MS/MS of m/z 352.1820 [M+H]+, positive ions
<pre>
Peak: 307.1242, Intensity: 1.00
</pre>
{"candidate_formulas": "C21H22FN3O (+0.1 ppm), C15H27ClF5N (-1.4 ppm), C23H26ClN (-1.9 ppm); 21 CHNOPSFCl formulas within 5 ppm", "formula": "C21H22FN3O", "fragments": "307.1242 C19H16FN2O+", "class": "Organoheterocyclic compounds > Indoles and derivatives > Carbazoles", "smiles": "CN(C)C1CCc2[nH]c3ccc(NC(=O)c4ccc(F)cc4)cc3c2C1", "instrument": "Orbitrap ID-X", "collision_energy": "NCE 30"}
